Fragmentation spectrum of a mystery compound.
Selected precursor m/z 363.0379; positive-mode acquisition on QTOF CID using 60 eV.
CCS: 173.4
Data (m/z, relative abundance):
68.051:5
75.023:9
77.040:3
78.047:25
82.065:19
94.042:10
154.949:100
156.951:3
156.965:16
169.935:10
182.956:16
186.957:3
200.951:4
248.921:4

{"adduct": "[M+H]+", "neutral_mass": "362.0300", "precursor_ion": "C13H20BrN2O3S+", "fragments": "169.935 C6H3BrO+; 156.965 C6H6Br+; 154.949 C6H4Br+; 82.065 C5H8N+; 78.047 C6H6+", "diagnostic_ions": "77.040 = phenyl", "formula": "C13H19BrN2O3S", "rdbe": "5", "groups": "methoxy, secondary amine, sulfonamide, benzene ring, pyrrolidine, aryl bromide", "smiles": "CNCC1CCN(S(=O)(=O)c2cc(Br)ccc2OC)C1"}
